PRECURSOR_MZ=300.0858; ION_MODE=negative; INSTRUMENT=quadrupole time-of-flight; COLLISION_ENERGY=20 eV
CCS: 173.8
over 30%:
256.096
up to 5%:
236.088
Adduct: [M-H]-
Candidate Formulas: C14H14F3NO3 (+1.7 ppm), C10H21FNO4PS (+5.9 ppm), C17H19NS2 (-9.3 ppm); 45 CHNOPSFCl formulas within 10 ppm
Formula: C14H14F3NO3
Name: 5-(4,4-difluorocyclohexaneamido)-2-fluorobenzoic acid
Smiles: C1CC(C(=O)Nc2ccc(F)c(C(=O)O)c2)CCC1(F)F
